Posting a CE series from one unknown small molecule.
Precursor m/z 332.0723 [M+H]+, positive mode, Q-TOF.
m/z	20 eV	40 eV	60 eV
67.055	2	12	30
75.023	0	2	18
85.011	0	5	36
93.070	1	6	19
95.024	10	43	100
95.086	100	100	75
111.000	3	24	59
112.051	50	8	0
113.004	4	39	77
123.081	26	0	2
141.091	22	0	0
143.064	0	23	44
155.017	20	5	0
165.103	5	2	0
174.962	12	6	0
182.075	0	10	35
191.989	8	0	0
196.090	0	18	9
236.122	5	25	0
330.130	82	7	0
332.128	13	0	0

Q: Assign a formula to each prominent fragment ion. 174.962 C6H4ClO2S+, 155.017 C7H7O2S+, 141.091 C8H13O2+, 123.081 C8H11O+, 112.051 C6H8O2+, 111.000 C6H4Cl+, 95.086 C7H11+, 93.070 C7H9+
Which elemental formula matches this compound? C14H18ClNO4S
What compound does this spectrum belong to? 4-[(4-chlorobenzenesulfonamido)methyl]cyclohexane-1-carboxylic acid
Tentative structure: O=C(O)C1CCC(CNS(=O)(=O)c2ccc(Cl)cc2)CC1
